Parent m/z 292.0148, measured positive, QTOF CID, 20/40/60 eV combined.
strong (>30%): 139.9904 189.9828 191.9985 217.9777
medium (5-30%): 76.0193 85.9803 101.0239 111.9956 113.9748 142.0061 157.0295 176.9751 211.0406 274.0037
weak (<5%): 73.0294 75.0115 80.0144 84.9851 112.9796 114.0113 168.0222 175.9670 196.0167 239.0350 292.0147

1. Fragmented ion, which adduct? [M+H]+
2. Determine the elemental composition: C11H11Cl2NO4
3. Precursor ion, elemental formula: C11H12Cl2NO4+
4. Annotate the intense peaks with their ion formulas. 191.9985 C7H8Cl2NO+, 189.9828 C7H6Cl2NO+, 139.9904 C6H3ClNO+
5. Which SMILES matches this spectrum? COc1c(Cl)cc(NC(=O)C(C)C(=O)O)cc1Cl
